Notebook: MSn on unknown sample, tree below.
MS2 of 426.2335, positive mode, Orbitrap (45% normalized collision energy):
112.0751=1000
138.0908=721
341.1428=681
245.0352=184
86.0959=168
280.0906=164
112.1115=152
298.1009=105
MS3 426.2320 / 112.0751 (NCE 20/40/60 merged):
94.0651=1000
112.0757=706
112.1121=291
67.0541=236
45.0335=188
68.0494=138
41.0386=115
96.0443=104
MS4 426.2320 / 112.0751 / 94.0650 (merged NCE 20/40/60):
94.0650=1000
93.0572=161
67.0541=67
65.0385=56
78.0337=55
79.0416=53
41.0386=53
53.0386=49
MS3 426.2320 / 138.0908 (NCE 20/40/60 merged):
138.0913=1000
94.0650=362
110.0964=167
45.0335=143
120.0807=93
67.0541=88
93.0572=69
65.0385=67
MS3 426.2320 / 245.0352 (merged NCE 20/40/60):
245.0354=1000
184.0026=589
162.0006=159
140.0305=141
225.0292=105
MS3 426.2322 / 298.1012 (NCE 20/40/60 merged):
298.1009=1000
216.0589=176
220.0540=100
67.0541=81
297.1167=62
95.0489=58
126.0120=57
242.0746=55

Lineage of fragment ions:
C23H32N5OS+, minus C17H22N4S gives C6H10NO+, minus H2O gives C6H8N+
C23H32N5OS+, minus C15H20N4S gives C8H12NO+
C23H32N5OS+, minus C7H16N2 gives C16H16N3OS+
{"adduct": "[M+H]+", "formula": "C23H31N5OS", "name": "1-[3-(PHENYLSULFANYL)PYRAZIN-2-YL]-N-[2-(PIPERIDIN-1-YL)ETHYL]PIPERIDINE-4-CARBOXAMIDE", "smiles": "O=C(NCCN1CCCCC1)C1CCN(c2nccnc2Sc2ccccc2)CC1"}
